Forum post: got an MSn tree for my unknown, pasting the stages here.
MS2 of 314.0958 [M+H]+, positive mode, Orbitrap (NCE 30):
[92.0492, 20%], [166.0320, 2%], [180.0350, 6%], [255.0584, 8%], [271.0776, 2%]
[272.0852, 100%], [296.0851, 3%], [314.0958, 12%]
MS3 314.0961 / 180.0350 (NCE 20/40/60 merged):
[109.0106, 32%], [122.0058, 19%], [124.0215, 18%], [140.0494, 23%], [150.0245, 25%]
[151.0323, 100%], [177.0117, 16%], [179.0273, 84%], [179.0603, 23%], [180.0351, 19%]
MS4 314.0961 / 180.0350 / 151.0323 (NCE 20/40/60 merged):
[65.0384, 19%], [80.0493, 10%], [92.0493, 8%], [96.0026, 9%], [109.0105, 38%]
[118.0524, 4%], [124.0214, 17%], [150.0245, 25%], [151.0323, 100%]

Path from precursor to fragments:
C16H16N3O2S+, minus C8H8NO gives C8H8N2OS+, minus CHO gives C7H7N2S+
Question: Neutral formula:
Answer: C16H15N3O2S
Question: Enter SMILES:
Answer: COc1cccc2sc(N(Cc3cccnc3)C(C)=O)nc12
